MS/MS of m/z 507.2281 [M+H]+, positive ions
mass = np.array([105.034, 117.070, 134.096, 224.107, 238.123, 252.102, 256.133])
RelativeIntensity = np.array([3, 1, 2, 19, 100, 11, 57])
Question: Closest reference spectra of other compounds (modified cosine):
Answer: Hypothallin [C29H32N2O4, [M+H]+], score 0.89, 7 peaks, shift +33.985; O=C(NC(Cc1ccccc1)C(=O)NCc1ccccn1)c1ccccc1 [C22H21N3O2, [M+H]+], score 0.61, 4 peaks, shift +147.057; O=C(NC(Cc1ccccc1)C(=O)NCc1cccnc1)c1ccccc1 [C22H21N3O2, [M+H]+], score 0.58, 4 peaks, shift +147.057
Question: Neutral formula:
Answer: C32H30N2O4
Question: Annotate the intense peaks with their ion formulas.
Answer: 256.133 C16H18NO2+; 252.102 C16H14NO2+; 238.123 C16H16NO+; 224.107 C15H14NO+
Question: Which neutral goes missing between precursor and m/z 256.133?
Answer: C16H13NO2
Question: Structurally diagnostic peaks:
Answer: 105.034 = benzoyl
Question: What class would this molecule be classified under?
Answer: Organic acids and derivatives > Carboxylic acids and derivatives
Question: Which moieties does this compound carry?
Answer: ester; amide; benzene ring
Question: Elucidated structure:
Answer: C(Cc1ccccc1)(NC(=O)c1ccccc1)C(=O)OCC(Cc1ccccc1)NC(=O)c1ccccc1
Question: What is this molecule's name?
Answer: Asperphenamate
Question: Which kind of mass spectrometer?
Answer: Orbitrap ID-X
Question: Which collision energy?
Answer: NCE 20
